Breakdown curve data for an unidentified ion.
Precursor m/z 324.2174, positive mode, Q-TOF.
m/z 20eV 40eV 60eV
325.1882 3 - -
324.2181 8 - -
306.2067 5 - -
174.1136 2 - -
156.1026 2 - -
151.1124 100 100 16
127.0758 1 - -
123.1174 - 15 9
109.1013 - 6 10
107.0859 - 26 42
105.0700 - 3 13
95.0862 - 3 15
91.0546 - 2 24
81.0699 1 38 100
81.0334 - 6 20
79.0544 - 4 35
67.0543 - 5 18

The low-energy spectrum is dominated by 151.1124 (C10H15O+), the high-energy spectrum by 81.0699 (C6H9+).
- Adduct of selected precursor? [M+H]+
- Product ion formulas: 151.1124 C10H15O+; 123.1174 C9H15+; 109.1013 C8H13+; 107.0859 C8H11+; 105.0700 C8H9+; 95.0862 C7H11+; 91.0546 C7H7+; 81.0699 C6H9+
- What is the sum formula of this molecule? C18H29NO4
- Please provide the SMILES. CC1(C)CCC(=CC(=O)NCC(C(=O)O)C2CCOCC2)CC1
